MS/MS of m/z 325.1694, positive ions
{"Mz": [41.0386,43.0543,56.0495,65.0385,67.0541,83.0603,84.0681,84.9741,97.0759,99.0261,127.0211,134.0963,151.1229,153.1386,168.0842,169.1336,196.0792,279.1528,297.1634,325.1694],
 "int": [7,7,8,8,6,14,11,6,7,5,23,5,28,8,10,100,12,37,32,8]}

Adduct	[M+H]+
Formula	C15H24N4O2S
Fragments	169.1336 C9H17N2O+; 151.1229 C9H15N2+; 84.0681 C4H8N2+; 83.0603 C4H7N2+; 65.0385 C5H5+
Smiles	CCCc1nnsc1C(=O)N1CCN(CC(O)C2CC2)CC1
Instrument	Orbitrap ID-X, MSn scans merged into one pseudo-MS2
Collision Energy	NCE 15/20/40/60 merged
